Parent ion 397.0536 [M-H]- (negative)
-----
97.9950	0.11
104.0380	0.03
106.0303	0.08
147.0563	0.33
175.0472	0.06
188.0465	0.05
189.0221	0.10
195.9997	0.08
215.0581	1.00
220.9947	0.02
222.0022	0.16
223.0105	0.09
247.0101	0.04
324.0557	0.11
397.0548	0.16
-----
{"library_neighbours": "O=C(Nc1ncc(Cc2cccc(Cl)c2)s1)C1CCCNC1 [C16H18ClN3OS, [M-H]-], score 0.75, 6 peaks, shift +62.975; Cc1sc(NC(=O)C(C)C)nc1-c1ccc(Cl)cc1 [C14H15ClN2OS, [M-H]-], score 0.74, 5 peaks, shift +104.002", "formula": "C19H15ClN4O2S", "precursor_ion": "C19H14ClN4O2S-", "fragments": "223.0105 C10H8ClN2S-; 188.0465 C9H6N3O2-; 175.0472 C10H9NS-; 147.0563 C8H7N2O-; 97.9950 C3H2N2S-", "rdbe": "14", "smiles": "Cc1cc(C(=O)Nc2ncc(Cc3cccc(Cl)c3)s2)c2c(C)noc2n1", "instrument": "Bruker timsTOF Pro 2", "collision_energy": "40 eV", "ccs": "199.9"}
